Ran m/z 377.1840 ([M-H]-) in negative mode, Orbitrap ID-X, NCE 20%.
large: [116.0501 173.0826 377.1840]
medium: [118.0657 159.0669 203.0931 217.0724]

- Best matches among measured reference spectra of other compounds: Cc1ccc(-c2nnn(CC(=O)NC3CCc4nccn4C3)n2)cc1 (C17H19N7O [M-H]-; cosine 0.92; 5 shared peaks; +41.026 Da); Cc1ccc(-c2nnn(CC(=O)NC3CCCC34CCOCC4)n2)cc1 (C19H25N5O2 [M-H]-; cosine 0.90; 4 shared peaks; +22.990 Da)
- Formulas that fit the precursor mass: C19H30N4S2 (+0.2 ppm), C11H26N10O3S (+0.7 ppm), C19H22N8O (-1.0 ppm), C17H31ClN2O5 (-2.3 ppm), C14H22F4N8 (+2.4 ppm); 30 CHNOPSFCl formulas within 5 ppm
- Give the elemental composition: C19H22N8O
- Formula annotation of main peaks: 203.0931 C10H11N4O-; 173.0826 C9H9N4-; 159.0669 C8H7N4-
- Annotated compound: 2-[5-(4-methylphenyl)-2H-1,2,3,4-tetrazol-2-yl]-N-[1-(pyridazin-3-yl)piperidin-3-yl]acetamide
- Top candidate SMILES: Cc1ccc(-c2nnn(CC(=O)NC3CCCN(c4cccnn4)C3)n2)cc1
